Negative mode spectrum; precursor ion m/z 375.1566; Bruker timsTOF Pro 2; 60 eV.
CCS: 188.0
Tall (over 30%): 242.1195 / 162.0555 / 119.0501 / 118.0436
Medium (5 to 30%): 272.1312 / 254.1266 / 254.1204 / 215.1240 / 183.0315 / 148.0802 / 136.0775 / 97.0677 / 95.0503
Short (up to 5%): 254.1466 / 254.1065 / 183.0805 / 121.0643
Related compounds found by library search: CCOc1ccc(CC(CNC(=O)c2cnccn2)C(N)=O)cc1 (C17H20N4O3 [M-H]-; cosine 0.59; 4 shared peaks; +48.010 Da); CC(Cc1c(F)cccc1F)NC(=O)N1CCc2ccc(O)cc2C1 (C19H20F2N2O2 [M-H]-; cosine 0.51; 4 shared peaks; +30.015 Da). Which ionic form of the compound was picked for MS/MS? [M+HCOO]-. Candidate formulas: C11H22N8O2S (-0.7 ppm), C18H22N2O4 (+1.3 ppm), C10H26N4O6S (+3.3 ppm), C12H27ClN2O6 (+8.0 ppm); 47 CHNOPSFCl formulas within 10 ppm. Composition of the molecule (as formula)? C18H22N2O4. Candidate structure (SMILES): CNC(=O)C12CCOCC1CN(C(=O)c1ccc3c(c1)CCO3)C2.
